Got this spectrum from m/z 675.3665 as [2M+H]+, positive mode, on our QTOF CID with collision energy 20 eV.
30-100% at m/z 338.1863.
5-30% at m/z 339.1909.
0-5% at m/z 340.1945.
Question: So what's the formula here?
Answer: C20H23N3O2
